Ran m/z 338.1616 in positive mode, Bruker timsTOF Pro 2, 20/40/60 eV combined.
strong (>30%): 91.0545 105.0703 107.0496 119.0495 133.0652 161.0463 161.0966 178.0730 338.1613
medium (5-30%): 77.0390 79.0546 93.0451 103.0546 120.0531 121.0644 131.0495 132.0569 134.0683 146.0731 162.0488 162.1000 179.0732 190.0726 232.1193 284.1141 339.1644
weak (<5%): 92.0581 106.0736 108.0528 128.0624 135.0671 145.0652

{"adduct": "[M+H]+", "formula": "C18H19N5O2", "diagnostic_ions": "91.0545 = benzyl/tropylium; 77.0390 = phenyl", "smiles": "Cc1ccnc2nc(C(=O)NCc3ccccc3OC3CCC3)nn12"}
